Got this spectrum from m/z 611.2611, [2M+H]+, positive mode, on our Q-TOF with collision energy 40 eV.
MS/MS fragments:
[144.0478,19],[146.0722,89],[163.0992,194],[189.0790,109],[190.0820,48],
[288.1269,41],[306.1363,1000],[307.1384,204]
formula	C17H15N5O
smiles	n12ccccc1nnc2CCNC(=O)c1cc2ccccc2[nH]1
